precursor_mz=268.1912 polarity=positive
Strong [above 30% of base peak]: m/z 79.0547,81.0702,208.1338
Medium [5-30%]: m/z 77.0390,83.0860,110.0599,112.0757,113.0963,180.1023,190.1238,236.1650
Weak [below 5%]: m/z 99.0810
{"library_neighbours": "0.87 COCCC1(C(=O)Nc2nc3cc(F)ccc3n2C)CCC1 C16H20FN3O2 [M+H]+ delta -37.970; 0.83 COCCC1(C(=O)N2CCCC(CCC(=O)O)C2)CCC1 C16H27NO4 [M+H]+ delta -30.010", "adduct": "[M+H]+", "formula": "C15H25NO3", "groups": "amide; alcohol; methoxy; pyrrolidine", "smiles": "COCCC1(C(=O)N2CCC(O)(C3CC3)C2)CCC1", "instrument": "Bruker timsTOF Pro 2", "collision_energy": "40 eV", "ccs": "162.2"}
